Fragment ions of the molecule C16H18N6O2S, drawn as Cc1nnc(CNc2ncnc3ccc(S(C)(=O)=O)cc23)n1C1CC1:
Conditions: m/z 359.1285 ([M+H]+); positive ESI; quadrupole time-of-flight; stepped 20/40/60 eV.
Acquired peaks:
big peaks: 359.129 136.088 | mid-size peaks: 236.050 157.064 124.088 224.049 | small peaks: 145.064 130.053 156.057
Ion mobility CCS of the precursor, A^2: 190.4
